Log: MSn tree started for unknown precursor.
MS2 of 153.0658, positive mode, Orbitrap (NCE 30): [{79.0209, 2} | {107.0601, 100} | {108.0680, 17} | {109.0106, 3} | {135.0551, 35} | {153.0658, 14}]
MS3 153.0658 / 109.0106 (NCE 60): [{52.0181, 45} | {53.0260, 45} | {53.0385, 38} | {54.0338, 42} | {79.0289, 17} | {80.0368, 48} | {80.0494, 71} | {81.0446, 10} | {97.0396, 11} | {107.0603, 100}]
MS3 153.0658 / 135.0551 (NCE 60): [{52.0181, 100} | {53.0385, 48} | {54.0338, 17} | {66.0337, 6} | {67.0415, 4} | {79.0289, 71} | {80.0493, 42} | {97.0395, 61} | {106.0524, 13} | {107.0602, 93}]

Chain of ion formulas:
C7H9N2O2+, minus H2O gives C7H7N2O+
ADDUCT: [M+H]+
FORMULA: C7H8N2O2
SMILES: O=C(O)CCc1cnccn1
NAME: 3-(Pyrazin-2-yl)propanoic acid
